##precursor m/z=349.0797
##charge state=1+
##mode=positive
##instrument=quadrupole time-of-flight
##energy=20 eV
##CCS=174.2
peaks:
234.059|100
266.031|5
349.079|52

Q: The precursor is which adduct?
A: [M+H]+
Q: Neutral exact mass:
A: 348.0715
Q: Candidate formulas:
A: C15H22ClO3PS (+2.4 ppm), C15H16N4O2S2 (+2.7 ppm), C9H18FN2O9P (-2.8 ppm), C12H14F2N4O4S (+5.9 ppm); 119 CHNOPSFCl formulas within 10 ppm
Q: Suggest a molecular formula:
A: C15H16N4O2S2
Q: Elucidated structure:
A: COc1cccc(-c2nc(CSc3nnc(C)[nH]3)cs2)c1OC
